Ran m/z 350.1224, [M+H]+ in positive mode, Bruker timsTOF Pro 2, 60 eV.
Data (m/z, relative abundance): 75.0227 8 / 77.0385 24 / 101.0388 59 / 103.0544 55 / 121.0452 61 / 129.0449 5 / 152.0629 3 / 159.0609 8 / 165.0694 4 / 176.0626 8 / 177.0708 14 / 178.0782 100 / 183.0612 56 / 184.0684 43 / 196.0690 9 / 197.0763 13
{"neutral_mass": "349.1148", "precursor_ion": "C18H21FNO3S+", "diagnostic_ions": "77.0385 = phenyl", "formula": "C18H20FNO3S", "groups": "amide; benzene ring; aryl fluoride", "smiles": "CS(=O)(=O)CCC(=O)NC(Cc1ccccc1)c1ccccc1F", "name": "N-[1-(2-fluorophenyl)-2-phenylethyl]-3-methanesulfonylpropanamide"}
